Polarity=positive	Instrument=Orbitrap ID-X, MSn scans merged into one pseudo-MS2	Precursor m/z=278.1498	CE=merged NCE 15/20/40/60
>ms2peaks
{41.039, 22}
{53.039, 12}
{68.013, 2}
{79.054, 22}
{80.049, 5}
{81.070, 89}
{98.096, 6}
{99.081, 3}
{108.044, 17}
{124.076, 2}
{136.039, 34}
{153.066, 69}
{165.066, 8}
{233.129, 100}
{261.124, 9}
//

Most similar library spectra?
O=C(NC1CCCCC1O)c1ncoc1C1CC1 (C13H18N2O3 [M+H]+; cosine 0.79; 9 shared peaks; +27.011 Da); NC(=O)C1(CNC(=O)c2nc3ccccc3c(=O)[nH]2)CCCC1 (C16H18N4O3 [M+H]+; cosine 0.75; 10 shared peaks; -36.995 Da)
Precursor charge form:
[M+H]+
What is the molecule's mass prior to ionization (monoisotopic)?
277.1426
Formula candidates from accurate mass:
C14H19N3O3 (-0.4 ppm), C8H20N7O2P (+3.3 ppm), C11H20FN3O4 (-4.5 ppm); 6 CHNOPSFCl formulas within 5 ppm
Which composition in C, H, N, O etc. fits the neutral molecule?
C14H19N3O3
MS2 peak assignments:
233.129 C13H17N2O2+; 153.066 C7H9N2O2+; 136.039 C7H6NO2+; 81.070 C6H9+; 79.054 C6H7+
What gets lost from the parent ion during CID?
CH3NO (formamide (or NH3 + CO)) to 233.129
Structural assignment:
NC(=O)C1(NC(=O)c2cc(C3CC3)no2)CCCCC1
